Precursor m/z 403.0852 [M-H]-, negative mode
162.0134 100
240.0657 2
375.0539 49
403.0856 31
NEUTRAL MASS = 404.0919
FORMULA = C19H15F3N4OS
FRAGMENTS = 375.0539 C17H10F3N4OS-; 162.0134 C7H4N3S-
GROUPS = amide; benzene ring; thiazole; pyrimidine; trifluoromethyl
SMILES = O=C(NC1(c2cccc(C(F)(F)F)c2)CCC1)c1cnc(-c2ncccn2)s1
INSTRUMENT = Bruker timsTOF Pro 2
COLLISION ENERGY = stepped 20/40/60 eV
CCS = 197.8
